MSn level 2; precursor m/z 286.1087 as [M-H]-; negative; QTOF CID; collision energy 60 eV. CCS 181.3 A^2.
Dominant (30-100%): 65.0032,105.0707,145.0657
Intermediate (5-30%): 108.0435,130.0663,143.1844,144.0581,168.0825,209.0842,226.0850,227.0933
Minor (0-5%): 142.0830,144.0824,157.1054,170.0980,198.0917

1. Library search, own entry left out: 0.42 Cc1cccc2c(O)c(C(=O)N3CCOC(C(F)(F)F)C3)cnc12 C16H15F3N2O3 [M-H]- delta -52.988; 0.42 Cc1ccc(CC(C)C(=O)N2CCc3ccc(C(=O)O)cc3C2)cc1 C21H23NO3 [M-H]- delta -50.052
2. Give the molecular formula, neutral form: C16H17NO4
3. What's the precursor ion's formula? C16H16NO4-
4. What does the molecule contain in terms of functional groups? carboxylic acid; amide; benzene ring; furan
5. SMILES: c1(CN(C)C(=O)c2cc(C(=O)O)co2)cc(C)ccc1C
